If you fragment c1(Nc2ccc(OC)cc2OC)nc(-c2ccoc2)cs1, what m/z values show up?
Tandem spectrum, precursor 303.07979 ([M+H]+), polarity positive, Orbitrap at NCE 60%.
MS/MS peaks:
BIG PEAKS [30-100%]	137.01663 [C6H5N2S+]
MID-SIZE PEAKS [5-30%]	97.01044 / 110.00572 / 112.02129 / 139.07520 [C8H11O2+] / 162.05484 / 227.08156 / 245.03824 [C12H9N2O2S+]
